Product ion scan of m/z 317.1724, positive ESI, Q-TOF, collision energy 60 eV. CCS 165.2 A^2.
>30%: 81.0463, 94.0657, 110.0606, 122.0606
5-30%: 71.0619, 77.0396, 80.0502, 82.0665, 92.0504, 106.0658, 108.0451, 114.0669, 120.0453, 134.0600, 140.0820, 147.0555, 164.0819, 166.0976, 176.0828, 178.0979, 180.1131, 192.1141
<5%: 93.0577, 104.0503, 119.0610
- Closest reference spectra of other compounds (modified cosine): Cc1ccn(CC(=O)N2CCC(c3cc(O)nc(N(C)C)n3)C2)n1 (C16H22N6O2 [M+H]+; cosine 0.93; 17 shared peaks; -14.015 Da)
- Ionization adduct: [M+H]+
- Neutral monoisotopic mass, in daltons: 316.1648
- What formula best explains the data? C15H20N6O2
- Peak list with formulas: 180.1131 C9H14N3O+; 178.0979 C9H12N3O+; 110.0606 C6H8NO+; 94.0657 C6H8N+; 81.0463 C4H5N2+
- What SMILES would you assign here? CN(C)c1nc(O)cc(C2CCN(C(=O)Cn3cccn3)C2)n1
